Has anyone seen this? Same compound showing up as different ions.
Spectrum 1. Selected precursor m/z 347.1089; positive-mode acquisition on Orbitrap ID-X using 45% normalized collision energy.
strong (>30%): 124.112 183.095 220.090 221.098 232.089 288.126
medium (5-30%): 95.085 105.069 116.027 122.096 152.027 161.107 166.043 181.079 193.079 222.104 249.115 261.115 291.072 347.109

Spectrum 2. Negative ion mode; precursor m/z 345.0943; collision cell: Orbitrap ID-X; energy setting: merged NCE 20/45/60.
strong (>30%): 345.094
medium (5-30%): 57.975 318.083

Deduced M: 346.1016 from 347.1089 as [M+H]+; 346.1016 from 345.0943 as [M-H]-.
formula: C17H19ClN4S
fragments: from the [M-H]- precursor, 318.083 C16H17ClN3S-, 57.975 CNS-
smiles: CC1CCC2(CC1)C(Nc1cccc(Cl)c1)=NC(=S)N2CC#N
